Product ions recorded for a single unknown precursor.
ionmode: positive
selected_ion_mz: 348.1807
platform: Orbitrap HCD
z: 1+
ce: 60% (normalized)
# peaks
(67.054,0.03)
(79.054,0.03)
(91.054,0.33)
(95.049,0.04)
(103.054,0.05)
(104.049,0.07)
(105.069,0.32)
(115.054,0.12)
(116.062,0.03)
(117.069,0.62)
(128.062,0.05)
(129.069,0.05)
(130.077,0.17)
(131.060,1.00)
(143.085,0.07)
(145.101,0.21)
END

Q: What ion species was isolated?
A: [M+H]+
Q: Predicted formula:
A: C20H21N5O
Q: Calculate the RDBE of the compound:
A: 13
Q: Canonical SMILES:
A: c1cccc2c1CCN(C(=O)Cc1ccc(-n3cnnn3)cc1)C2CC
